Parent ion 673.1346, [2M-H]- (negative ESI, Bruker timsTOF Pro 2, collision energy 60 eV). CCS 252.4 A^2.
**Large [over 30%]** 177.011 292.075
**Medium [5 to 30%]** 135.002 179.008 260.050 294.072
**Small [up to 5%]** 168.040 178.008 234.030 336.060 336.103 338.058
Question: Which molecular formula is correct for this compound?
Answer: C16H16ClNO5
Question: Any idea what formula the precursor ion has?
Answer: C32H31Cl2N2O10-
Question: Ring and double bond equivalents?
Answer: 9
Question: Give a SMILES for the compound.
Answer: COCCN(CC(=O)O)C(=O)c1ccc(-c2ccccc2Cl)o1
